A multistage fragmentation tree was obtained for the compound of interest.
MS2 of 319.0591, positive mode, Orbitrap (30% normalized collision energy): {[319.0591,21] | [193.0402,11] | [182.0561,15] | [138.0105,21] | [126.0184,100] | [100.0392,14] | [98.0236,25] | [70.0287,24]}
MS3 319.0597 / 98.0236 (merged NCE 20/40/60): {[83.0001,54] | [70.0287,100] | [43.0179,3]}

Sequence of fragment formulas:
C14H12ClN4O3+, minus C10H8ClN3O gives C4H4NO2+
Adduct	[M+H]+
Formula	C14H11ClN4O3
Smiles	COc1cc(C(=O)Nc2cnn(-c3ccccc3Cl)c2)on1
